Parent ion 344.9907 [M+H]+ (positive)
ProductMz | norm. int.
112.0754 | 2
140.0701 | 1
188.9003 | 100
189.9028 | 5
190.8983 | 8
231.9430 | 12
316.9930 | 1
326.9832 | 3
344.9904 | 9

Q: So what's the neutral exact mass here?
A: 343.9830
Q: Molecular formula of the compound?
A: C12H13BrN2O3S
Q: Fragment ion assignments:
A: 231.9430 C7H7BrNOS+, 188.9003 C5H2BrOS+
Q: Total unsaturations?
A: 7
Q: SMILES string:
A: C1C(=O)N(C(C)C)C(=O)C1NC(=O)c1sccc1Br
Q: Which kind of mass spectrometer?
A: Bruker timsTOF Pro 2
Q: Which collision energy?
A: 20 eV
Q: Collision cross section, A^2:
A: 165.8
